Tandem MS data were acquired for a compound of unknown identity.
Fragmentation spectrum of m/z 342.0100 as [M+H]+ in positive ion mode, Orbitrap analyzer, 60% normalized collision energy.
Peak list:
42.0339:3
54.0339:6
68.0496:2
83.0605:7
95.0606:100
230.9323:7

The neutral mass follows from [M+H]+ as 342.0100 - 1.0073 = 341.0027 Da.
Elemental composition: C12H12IN3O, +0.6 ppm, RDBE 8.
Proposed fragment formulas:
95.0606 C5H7N2+, loss of C7H6INO
83.0605 C4H7N2+, loss of C8H6INO
42.0339 C2H4N+, loss of C10H9IN2O
Substructures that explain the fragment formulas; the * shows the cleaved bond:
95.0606 *Cc1cnn(C)c1
83.0605 *c1cnn(C)c1
Output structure c1ccc(C(=O)NCc2cnn(C)c2)cc1I, formula C12H12IN3O.
